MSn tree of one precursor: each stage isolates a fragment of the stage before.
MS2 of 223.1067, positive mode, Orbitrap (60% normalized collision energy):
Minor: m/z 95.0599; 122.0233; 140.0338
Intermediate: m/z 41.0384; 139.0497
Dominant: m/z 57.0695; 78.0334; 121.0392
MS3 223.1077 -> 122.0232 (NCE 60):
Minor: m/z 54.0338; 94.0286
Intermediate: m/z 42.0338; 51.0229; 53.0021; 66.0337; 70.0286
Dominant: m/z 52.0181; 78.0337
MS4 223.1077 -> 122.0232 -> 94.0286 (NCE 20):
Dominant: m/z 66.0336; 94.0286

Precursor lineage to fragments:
C11H15N2O3+ -(C5H11NO)-> C6H4NO2+ -(CO)-> C5H4NO+
1. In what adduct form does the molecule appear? [M+H]+
2. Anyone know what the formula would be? C11H14N2O3
3. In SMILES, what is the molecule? CC(C)(C)C(=O)Nc1ccncc1C(=O)O
